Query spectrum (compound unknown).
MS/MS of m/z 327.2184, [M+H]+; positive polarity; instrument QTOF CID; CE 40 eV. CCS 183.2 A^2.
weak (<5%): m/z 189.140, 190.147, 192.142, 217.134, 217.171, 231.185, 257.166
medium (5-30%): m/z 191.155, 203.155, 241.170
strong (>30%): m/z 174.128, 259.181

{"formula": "C19H26N4O", "smiles": "O=C(CCCn1ccnc1)Nc1cccc(N2CCCCCC2)c1", "name": "N-[3-(azepan-1-yl)phenyl]-4-(1H-imidazol-1-yl)butanamide"}
